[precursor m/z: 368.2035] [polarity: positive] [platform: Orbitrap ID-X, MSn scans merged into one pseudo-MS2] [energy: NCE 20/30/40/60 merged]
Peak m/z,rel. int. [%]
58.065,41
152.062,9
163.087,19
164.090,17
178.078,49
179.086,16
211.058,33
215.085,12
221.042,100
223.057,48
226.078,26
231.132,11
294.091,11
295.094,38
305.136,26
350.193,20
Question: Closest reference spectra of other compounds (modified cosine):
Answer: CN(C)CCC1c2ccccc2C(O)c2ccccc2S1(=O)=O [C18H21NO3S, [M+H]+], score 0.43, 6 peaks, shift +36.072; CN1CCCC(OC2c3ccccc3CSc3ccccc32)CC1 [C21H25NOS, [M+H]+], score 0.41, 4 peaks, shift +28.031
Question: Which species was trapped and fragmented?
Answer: [M+H]+
Question: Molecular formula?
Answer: C23H29NOS
Question: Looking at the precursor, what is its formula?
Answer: C23H30NOS+
Question: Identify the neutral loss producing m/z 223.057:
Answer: C8H19NO
Question: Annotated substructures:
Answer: alcohol; tertiary amine; thioether; benzene ring
Question: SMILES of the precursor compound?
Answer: CN(C)CC1CCCCC1C1(O)c2ccccc2CSc2ccccc21
